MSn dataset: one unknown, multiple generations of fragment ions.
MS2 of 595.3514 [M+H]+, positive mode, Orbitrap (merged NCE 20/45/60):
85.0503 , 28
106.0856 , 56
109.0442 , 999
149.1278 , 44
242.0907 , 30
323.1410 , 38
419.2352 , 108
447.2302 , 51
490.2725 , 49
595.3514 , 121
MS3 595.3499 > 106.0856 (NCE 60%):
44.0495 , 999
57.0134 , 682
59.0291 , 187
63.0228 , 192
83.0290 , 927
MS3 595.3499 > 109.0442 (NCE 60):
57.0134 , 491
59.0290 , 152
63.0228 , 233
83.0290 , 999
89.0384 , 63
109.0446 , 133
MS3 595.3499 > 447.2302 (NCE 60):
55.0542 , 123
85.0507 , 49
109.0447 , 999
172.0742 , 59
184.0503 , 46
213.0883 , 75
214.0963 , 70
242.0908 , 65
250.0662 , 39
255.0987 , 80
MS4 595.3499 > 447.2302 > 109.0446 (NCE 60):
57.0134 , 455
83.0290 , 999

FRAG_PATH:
C31H44FN8O3+ -(C27H32FN7O)-> C4H12NO2+
C31H44FN8O3+ -(C24H38N8O3)-> C7H6F+
C31H44FN8O3+ -(C6H16N2O2)-> C25H28FN6O+ -(C18H22N6O)-> C7H6F+
1. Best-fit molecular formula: C31H43FN8O3
2. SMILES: NCCOCCOCCNC(=O)Cc1ccc(Nc2nc(NCc3ccc(F)cc3)nc(NCC3CCCCC3)n2)cc1
3. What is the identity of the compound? AP-III-a4
